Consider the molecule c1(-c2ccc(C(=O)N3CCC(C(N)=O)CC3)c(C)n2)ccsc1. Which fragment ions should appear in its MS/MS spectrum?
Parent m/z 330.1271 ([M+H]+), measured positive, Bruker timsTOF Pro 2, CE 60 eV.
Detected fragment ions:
m/z 103.0549 intensiteit 8.0 | m/z 130.0659 intensiteit 17.4 | m/z 140.0502 intensiteit 11.1 | m/z 141.0579 intensiteit 11.7 | m/z 147.0273 intensiteit 82.1 | m/z 173.0302 intensiteit 49.7 | m/z 174.0380 intensiteit 100.0 | m/z 202.0331 intensiteit 13.1
